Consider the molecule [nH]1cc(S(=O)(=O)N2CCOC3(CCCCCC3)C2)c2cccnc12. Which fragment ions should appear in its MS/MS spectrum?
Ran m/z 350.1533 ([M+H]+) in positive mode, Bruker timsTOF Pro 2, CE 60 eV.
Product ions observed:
strong (>30%): 118.053 [C7H6N2+] 119.060 [C7H7N2+] 135.056
medium (5-30%): 91.042 [C6H5N+] 92.049 [C6H6N+] 133.040 168.139 [C10H18NO+]
weak (<5%): 67.055 [C5H7+] 107.060 117.046 [C7H5N2+] 165.011 [C7H5N2OS+] 166.021 183.022 [C7H7N2O2S+]
CCS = 189.5
